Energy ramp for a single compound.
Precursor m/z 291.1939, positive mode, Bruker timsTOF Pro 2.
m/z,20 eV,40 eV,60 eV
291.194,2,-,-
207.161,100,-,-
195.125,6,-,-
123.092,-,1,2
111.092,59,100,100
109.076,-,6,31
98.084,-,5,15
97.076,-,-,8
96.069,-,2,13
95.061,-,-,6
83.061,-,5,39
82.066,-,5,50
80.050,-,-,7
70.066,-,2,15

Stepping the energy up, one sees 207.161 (C11H19N4+) lose its lead to 111.092 (C6H11N2+).
By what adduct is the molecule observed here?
[M+H]+
Which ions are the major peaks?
207.161 C11H19N4+, 111.092 C6H11N2+, 109.076 C6H9N2+, 98.084 C5H10N2+, 96.069 C5H8N2+, 83.061 C4H7N2+, 82.066 C5H8N+, 70.066 C4H8N+
Predicted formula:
C14H22N6O
Give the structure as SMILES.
Cc1noc(C2CN(CCc3ccnn3C)CCN2C)n1
Exam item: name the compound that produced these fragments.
1-methyl-2-(3-methyl-1,2,4-oxadiazol-5-yl)-4-[2-(1-methyl-1H-pyrazol-5-yl)ethyl]piperazine
